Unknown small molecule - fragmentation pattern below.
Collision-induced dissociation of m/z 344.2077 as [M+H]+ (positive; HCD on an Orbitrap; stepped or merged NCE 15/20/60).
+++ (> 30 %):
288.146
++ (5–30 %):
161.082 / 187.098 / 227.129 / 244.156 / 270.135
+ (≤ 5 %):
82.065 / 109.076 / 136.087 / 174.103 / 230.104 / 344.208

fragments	288.146 C14H18N5O2+, 270.135 C14H16N5O+, 244.156 C13H18N5+, 227.129 C13H15N4+, 187.098 C10H11N4+
formula	C18H25N5O2
rdbe	9
name	tert-butyl 4-{6-cyclopropyl-[1,2,4]triazolo[4,3-b]pyridazin-3-yl}piperidine-1-carboxylate
smiles	CC(C)(C)OC(=O)N1CCC(c2nnc3ccc(C4CC4)nn23)CC1
